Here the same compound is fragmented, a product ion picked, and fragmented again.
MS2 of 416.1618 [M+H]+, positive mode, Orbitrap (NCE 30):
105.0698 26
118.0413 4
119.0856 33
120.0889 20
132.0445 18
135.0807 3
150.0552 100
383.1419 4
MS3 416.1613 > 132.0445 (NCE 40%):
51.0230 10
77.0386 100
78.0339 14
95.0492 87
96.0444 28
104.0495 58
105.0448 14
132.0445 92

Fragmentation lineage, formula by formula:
C24H22N3O4+ -(C16H16N2O3)-> C8H6NO+
{"formula": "C24H21N3O4", "smiles": "O=C(NO)c1ccc(Cn2c(=O)n(CCc3ccccc3)c(=O)c3ccccc32)cc1"}
